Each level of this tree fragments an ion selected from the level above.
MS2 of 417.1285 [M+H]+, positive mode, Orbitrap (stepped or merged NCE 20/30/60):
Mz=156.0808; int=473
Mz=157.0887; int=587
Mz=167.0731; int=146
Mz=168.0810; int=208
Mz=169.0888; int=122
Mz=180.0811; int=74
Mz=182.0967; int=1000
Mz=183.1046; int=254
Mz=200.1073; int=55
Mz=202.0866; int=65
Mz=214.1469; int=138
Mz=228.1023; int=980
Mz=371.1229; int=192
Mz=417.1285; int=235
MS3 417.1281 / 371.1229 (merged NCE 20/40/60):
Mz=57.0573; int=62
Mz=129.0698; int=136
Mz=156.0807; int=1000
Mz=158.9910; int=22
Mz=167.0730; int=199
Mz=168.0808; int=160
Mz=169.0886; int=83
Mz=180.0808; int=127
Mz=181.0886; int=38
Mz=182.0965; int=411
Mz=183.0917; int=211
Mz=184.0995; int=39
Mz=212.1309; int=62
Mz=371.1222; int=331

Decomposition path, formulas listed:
C21H22FN2O4S+, minus CH2O2 gives C20H20FN2O2S+
formula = C21H21FN2O4S
smiles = S(=O)(=O)(c1ccc(F)cc1)N(C)C1CCc2c(CC(=O)O)c3ccccc3n2C1
